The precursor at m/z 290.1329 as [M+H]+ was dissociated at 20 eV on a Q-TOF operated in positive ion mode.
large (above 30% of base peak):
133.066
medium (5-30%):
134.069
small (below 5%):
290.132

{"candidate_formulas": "C15H19N3OS (+2.6 ppm), C10H19F4N3S (+7.1 ppm), C16H20NO2P (+8.5 ppm); 26 CHNOPSFCl formulas within 10 ppm", "formula": "C15H19N3OS", "precursor_ion": "C15H20N3OS+", "name": "N-[(2,3-dihydro-1-benzofuran-5-yl)methyl]-5-(2-methylpropyl)-1,3,4-thiadiazol-2-amine", "smiles": "CC(C)Cc1nnc(NCc2ccc3c(c2)CCO3)s1"}
